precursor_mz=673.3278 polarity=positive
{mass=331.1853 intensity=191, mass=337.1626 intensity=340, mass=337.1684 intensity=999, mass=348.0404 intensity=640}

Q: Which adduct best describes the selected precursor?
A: [2M+H]+
Q: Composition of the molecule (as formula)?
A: C19H20N4O2
Q: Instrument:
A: Bruker timsTOF Pro 2
Q: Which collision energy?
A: stepped 20/40/60 eV
Q: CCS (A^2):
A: 239.8
